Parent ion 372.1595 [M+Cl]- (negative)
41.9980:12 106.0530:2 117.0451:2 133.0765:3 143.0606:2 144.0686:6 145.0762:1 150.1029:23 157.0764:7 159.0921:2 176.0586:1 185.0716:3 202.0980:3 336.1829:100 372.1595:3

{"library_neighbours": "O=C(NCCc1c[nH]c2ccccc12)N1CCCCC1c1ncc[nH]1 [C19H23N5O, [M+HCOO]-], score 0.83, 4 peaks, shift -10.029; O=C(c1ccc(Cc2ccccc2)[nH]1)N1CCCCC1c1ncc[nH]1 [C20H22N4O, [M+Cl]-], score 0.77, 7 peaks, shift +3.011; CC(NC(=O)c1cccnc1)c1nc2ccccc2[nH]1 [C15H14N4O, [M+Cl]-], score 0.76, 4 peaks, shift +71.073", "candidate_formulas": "C19H23N5O (-0.5 ppm), C11H25ClFN9 (-1.3 ppm), C16H32FNOS2 (-2.5 ppm), C14H23F4N5 (+3.4 ppm); 11 CHNOPSFCl formulas within 5 ppm", "formula": "C19H23N5O", "diagnostic_ions": "41.9980 = cyanate", "groups": "amide; benzene ring; piperidine; imidazole", "smiles": "CCc1nc2ccccc2n1CC(=O)N1CCCCC1c1ncc[nH]1", "instrument": "Orbitrap ID-X", "collision_energy": "NCE 15/20/60 merged"}
